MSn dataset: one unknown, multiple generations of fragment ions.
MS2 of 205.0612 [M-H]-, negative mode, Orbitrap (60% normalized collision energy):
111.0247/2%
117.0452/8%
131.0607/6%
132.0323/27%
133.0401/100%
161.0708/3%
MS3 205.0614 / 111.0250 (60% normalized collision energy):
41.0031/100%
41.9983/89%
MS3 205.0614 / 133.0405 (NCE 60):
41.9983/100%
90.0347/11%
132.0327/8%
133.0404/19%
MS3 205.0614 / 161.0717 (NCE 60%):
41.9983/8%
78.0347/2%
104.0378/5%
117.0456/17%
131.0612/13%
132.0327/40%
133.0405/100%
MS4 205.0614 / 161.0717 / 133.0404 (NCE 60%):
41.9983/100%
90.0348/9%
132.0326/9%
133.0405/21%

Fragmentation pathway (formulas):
C10H9N2O3-, minus C3H4O2 gives C7H5N2O-
C10H9N2O3-, minus CO2 gives C9H9N2O-, minus C2H4 gives C7H5N2O-
Q: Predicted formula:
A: C10H10N2O3
Q: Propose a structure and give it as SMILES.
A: CCn1c(=O)[nH]c2ccc(C(=O)O)cc21
